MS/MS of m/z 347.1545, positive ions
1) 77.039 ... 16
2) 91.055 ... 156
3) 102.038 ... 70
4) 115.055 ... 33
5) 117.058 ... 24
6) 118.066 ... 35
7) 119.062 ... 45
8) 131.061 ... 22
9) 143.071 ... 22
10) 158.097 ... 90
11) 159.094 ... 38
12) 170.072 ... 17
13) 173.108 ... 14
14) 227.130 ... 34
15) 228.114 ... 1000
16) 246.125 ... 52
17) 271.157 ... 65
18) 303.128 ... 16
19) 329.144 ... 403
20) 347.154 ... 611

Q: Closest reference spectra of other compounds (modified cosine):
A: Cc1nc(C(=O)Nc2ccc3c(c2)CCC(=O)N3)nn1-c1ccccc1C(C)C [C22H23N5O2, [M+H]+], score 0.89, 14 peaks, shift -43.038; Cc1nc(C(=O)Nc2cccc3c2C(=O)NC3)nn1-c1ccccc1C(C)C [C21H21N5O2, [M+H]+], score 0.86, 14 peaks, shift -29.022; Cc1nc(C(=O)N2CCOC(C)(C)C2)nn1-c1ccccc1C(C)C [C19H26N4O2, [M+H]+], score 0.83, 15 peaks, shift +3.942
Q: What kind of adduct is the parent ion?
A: [M+H]+
Q: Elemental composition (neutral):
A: C17H22N4O2S
Q: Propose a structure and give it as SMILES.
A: Cc1nc(C(=O)N2CCS(=O)CC2)nn1-c1ccccc1C(C)C
Q: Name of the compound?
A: 4-{5-methyl-1-[2-(propan-2-yl)phenyl]-1H-1,2,4-triazole-3-carbonyl}-1lambda4-thiomorpholin-1-one
Q: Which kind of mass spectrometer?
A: Bruker timsTOF Pro 2
Q: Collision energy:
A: 20/40/60 eV combined
Q: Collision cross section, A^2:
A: 180.7
